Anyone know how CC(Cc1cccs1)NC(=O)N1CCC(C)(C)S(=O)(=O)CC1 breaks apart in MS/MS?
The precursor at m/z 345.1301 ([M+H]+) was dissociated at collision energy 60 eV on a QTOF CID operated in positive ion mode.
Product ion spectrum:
75.985	75
77.006	223
91.055	76
97.011	738
98.097	89
104.017	999
110.027	87
122.027	469
